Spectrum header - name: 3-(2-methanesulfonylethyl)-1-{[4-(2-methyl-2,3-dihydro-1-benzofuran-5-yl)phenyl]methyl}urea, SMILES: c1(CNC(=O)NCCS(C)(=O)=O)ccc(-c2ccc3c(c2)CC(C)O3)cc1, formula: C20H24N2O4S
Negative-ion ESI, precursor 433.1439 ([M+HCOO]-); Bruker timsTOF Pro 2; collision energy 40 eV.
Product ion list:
BIG PEAKS	281.129 [C17H17N2O2-]
MID-SIZE PEAKS	78.986 [CH3O2S-]
SMALL PEAKS	238.120; 263.116; 264.107
